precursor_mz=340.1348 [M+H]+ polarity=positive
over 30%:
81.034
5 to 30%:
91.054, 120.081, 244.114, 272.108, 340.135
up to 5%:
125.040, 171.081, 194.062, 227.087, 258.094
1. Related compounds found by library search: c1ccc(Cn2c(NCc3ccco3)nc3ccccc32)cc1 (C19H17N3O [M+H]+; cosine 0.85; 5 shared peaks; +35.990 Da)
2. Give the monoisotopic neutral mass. 339.1271
3. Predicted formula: C20H18FNO3
4. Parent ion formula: C20H19FNO3+
5. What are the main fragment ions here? 272.108 C16H15FNO2+, 244.114 C15H15FNO+, 120.081 C8H10N+, 91.054 C7H7+, 81.034 C5H5O+
6. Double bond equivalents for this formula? 12
7. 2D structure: O=C(COc1ccc(F)cc1)N(Cc1ccccc1)Cc1ccco1
8. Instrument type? Bruker timsTOF Pro 2
9. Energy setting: 20 eV
10. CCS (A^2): 180.7
